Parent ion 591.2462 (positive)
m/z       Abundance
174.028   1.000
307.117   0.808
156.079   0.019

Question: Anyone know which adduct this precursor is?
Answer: [2M+Na]+
Question: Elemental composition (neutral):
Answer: C15H16N4O2
Question: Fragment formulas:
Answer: 307.117 C15H16N4NaO2+, 174.028 C6H5N3NaO2+
Question: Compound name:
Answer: N-(4-methyl-3-oxo-3,4-dihydropyrazin-2-yl)-1,2,3,4-tetrahydroisoquinoline-2-carboxamide
Question: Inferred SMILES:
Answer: Cn1ccnc(NC(=O)N2CCc3ccccc3C2)c1=O
Question: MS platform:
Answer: Bruker timsTOF Pro 2
Question: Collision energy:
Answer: 40 eV
Question: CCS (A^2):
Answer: 250.8
